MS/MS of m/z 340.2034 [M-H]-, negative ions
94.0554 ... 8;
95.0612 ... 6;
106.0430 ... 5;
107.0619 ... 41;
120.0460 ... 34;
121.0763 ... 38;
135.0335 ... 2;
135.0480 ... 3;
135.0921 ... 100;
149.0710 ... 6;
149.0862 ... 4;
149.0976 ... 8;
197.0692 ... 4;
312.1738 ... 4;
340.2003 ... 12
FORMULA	C20H27N3O2
FRAGMENTS	135.0921 C8H11N2-, 121.0763 C7H9N2-, 107.0619 C6H7N2-
SMILES	Cc1ncc2n1CC(C(=O)NCc1cccc(OCC(C)C)c1)CC2
INSTRUMENT	Bruker timsTOF Pro 2
COLLISION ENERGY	40 eV
CCS	191.3
